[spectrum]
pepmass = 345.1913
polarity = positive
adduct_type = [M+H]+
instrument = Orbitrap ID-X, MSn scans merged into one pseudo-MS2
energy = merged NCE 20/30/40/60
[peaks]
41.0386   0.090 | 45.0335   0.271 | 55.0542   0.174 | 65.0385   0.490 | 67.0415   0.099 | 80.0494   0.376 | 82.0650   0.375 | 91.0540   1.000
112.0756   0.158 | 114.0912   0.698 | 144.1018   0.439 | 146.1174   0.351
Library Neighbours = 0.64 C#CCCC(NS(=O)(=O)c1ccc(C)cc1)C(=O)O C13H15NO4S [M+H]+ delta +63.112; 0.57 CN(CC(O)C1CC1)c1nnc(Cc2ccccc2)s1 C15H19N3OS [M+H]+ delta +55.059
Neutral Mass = 344.1848
Candidate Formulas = C18H24N4O3 (-2.4 ppm), C11H29N4O6P (+4.5 ppm), C16H23F3N4O (+4.7 ppm); 23 CHNOPSFCl formulas within 5 ppm
Formula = C18H24N4O3
Precursor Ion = C18H25N4O3+
Fragments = 144.1018 C7H14NO2+, 114.0912 C6H12NO+, 91.0540 C7H7+, 80.0494 C5H6N+, 65.0385 C5H5+
Diagnostic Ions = 91.0540 = benzyl/tropylium
Smiles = COCC1CC(OC)CN1C(=O)Nc1cnn(Cc2ccccc2)c1
